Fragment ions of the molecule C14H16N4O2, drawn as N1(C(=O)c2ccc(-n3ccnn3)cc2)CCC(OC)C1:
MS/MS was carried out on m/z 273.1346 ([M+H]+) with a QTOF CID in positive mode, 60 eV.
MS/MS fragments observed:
75.023 (388) C6H3+ | 76.031 (338) C6H4+ | 89.039 (1000) C7H5+ | 90.034 (109) C6H4N+ | 104.026 (447) | 116.050 (356) C8H6N+ | 145.064 (170) C10H9O+
